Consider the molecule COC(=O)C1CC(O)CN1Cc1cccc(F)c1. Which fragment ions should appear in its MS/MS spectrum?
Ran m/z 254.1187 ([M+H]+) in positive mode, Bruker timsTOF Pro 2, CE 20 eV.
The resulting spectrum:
109.0452 34
144.0662 2
176.0876 2
194.0982 100
236.1090 5
254.1194 55
